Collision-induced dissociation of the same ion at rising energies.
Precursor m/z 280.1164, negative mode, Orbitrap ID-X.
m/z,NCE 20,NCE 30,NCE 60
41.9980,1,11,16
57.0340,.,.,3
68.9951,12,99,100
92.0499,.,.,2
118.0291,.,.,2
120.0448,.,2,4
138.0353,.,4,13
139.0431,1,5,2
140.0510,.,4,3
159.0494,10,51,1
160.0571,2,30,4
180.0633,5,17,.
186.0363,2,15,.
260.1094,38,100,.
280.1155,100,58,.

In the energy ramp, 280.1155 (C12H17F3NO3-) starts as the base peak and 68.9951 (CF3-) ends as it.
{"adduct": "[M-H]-", "formula": "C12H18F3NO3", "smiles": "CC(C)(C)OC(=O)N1CCC(C(=O)C(F)(F)F)CC1"}
